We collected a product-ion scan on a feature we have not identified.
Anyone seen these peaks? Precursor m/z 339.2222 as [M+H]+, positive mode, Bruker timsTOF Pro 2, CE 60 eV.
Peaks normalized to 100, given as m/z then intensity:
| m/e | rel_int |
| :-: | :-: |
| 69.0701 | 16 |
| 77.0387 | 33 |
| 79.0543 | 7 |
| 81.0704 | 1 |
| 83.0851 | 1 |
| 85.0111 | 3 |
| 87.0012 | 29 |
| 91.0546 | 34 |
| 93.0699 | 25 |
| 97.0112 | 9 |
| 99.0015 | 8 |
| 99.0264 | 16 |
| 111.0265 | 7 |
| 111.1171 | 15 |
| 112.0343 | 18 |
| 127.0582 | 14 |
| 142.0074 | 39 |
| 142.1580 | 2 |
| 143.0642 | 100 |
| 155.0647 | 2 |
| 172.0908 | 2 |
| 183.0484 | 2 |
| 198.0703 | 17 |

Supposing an [M+H]+ ion, M works out to 339.2222 - 1.0073 = 338.2149 Da.
Note: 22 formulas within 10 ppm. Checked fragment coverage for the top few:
C17H30N4OS +2.6 ppm, 99%
C15H32FN2O3P +4.3 ppm, 55%
C10H27FN10S +7.2 ppm, 68%
Fragment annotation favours C17H30N4OS, with a +2.6 ppm error and RDBE of 5.
Explaining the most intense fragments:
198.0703 C8H12N3OS+, loss of C9H19N
143.0642 C6H11N2S+, loss of C11H20N2O
142.0074 C4H4N3OS+, loss of C13H27N
111.1171 C8H15+, loss of C9H16N4OS
93.0699 C7H9+, loss of C10H22N4OS
87.0012 C2H3N2S+, loss of C15H28N2O
69.0701 C5H9+, loss of C12H22N4OS
Suggested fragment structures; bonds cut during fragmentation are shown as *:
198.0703 *C(=O)NCc1nnc(C(C)(C)C)s1
143.0642 *c1nnc(C(C)(C)C)s1
142.0074 *C(=O)NCc1nnc(*)s1
111.1171 *C(C)C1CCCCC1
Annotation: CC(C1CCCCC1)N(C)C(=O)NCc1nnc(C(C)(C)C)s1, C17H30N4OS
